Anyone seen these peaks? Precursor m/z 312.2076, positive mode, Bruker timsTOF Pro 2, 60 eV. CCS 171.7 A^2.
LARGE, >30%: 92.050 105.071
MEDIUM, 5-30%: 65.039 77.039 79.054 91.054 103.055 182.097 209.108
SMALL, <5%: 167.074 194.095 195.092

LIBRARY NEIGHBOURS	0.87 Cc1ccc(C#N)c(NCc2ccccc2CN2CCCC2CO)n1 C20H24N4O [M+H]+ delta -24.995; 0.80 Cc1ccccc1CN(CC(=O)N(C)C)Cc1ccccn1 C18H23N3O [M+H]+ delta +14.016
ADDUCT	[M+H]+
FORMULA	C19H25N3O
FRAGMENTS	209.108 C14H13N2+, 105.071 C8H9+, 103.055 C8H7+, 92.050 C6H6N+, 91.054 C7H7+, 79.054 C6H7+, 77.039 C6H5+, 65.039 C5H5+
DIAGNOSTIC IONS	91.054 = benzyl/tropylium, 77.039 = phenyl
SMILES	Cc1cccc(NCc2ccccc2CN2CCC(O)CC2)n1
